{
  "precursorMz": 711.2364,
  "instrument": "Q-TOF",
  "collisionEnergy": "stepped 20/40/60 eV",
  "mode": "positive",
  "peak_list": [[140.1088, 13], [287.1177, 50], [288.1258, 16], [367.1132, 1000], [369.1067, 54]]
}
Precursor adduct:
[2M+Na]+
Monoisotopic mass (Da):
344.1228
Which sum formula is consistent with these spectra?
C15H24N2O3S2
Name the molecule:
1-(azocan-1-yl)-2-[2-(methanesulfonylmethyl)-4-methyl-1,3-thiazol-5-yl]ethan-1-one
Predicted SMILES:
Cc1nc(CS(C)(=O)=O)sc1CC(=O)N1CCCCCCC1
